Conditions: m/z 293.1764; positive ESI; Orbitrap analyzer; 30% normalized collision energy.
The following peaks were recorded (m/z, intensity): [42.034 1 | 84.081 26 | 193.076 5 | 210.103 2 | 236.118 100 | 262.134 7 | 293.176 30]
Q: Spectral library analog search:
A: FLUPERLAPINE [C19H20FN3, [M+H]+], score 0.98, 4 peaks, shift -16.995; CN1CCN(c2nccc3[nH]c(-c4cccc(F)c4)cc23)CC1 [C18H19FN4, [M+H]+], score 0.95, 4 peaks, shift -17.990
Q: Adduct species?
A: [M+H]+
Q: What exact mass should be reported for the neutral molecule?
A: 292.1688
Q: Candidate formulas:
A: C18H20N4 (+1.1 ppm), C14H25FO5 (+1.8 ppm), C15H21FN4O (-2.8 ppm), C10H24N6O2S (+3.3 ppm); 7 CHNOPSFCl formulas within 5 ppm
Q: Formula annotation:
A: C18H20N4
Q: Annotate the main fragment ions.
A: 262.134 C17H16N3+, 236.118 C15H14N3+, 193.076 C13H9N2+, 84.081 C5H10N+
Q: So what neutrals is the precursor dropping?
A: CH5N (methylamine) to 262.134
Q: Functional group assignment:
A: tertiary amine; aniline nitrogen; benzene ring; piperazine
Q: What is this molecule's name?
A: Deschloroclozapine
Q: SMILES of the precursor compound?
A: CN1CCN(C2=Nc3ccccc3Nc3ccccc32)CC1
